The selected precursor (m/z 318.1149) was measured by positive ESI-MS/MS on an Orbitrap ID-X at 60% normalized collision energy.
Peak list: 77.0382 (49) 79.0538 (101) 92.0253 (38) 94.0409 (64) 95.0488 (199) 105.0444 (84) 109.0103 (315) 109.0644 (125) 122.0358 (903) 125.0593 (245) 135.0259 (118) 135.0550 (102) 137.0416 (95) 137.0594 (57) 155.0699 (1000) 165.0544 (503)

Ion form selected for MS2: [M+H]+. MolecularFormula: C17H19NO3S. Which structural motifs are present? amide, methoxy, thioether, benzene ring. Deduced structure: COc1cc(OC)cc(C(=O)NCCSc2ccccc2)c1. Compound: 3,5-dimethoxy-N-[2-(phenylsulfanyl)ethyl]benzamide.
